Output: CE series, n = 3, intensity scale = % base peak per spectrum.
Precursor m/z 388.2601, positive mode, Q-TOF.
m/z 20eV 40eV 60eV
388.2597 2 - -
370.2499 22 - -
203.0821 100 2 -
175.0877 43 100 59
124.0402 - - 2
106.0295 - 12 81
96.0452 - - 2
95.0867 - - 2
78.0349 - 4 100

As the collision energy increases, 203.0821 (C11H11N2O2+) gives way to 78.0349 (C5H4N+) as the dominant ion.
Question: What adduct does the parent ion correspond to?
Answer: [M+H]+
Question: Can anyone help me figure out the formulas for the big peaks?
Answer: 370.2499 C22H32N3O2+; 203.0821 C11H11N2O2+; 175.0877 C10H11N2O+; 106.0295 C6H4NO+; 78.0349 C5H4N+
Question: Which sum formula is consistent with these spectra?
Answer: C22H33N3O3
Question: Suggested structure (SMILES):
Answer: C1CCN(C(=O)c2ccccn2)C1C(=O)NCC1(O)CCC(C(C)(C)C)CC1
